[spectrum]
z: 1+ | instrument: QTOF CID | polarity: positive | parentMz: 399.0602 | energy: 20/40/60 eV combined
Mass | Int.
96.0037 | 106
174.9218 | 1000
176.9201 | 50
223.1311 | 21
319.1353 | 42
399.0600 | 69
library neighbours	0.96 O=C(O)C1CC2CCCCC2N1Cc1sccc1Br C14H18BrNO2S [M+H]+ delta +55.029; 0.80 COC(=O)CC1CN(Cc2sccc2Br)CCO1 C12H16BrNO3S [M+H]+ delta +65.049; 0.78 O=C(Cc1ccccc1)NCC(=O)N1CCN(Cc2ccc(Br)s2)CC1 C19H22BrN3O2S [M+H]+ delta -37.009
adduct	[M+H]+
formula	C14H19BrN6OS
neutral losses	BrH (hydrogen bromide) to 319.1353
rdbe	8
groups	amide, primary amine, tertiary amine, piperazine, thiophene, aryl bromide
smiles	NCCn1cc(C(=O)N2CCN(Cc3ccc(Br)s3)CC2)nn1
